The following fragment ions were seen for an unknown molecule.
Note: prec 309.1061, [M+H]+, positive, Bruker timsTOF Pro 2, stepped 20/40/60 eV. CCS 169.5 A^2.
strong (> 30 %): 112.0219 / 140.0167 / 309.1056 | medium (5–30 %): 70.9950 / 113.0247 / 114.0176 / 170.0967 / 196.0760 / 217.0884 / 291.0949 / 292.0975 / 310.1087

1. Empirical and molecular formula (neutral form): C18H16N2OS
2. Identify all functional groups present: amide; benzene ring; thiazole
3. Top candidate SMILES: Cc1nc(CC(=O)Nc2ccccc2-c2ccccc2)cs1
